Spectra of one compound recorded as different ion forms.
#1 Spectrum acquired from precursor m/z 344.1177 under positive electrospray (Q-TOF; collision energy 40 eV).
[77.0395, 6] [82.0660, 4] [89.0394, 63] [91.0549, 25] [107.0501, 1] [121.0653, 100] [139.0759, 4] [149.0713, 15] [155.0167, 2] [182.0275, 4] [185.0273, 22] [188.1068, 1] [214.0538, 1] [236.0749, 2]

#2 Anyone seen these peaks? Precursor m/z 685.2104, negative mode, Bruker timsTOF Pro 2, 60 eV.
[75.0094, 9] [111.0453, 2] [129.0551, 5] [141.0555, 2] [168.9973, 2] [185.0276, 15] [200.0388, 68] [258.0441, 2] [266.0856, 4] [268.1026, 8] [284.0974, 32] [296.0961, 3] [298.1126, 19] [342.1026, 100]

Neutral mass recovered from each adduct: 343.1104 from 344.1177 as [M+H]+; 343.1088 from 685.2104 as [2M-H]-.
Formula: C15H21NO6S
Fragments: from the [2M-H]- precursor, 342.1026 C15H20NO6S-; 298.1126 C14H20NO4S-; 284.0974 C13H18NO4S-; 200.0388 C8H10NO3S-; 185.0276 C8H9O3S-
Smiles: COCc1cccc(S(=O)(=O)N2CCC(OCC(=O)O)CC2)c1
